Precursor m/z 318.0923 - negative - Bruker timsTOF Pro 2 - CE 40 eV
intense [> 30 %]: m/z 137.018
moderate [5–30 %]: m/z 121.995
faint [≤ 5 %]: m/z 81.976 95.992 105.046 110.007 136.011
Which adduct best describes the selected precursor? [M-H]-
Monoisotopic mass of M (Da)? 319.0991
Formulas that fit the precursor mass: C13H11F2N7O (+0.8 ppm), C8H23ClN5O2PS (-0.9 ppm), C9H16F3N3O6 (+1.4 ppm), C15H17N3O3S (+1.6 ppm); 59 CHNOPSFCl formulas within 10 ppm
Q: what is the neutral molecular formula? C15H17N3O3S
Molecular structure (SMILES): Cc1cn2cc(C(=O)N3CC(C(=O)O)C(C4CC4)C3)sc2n1
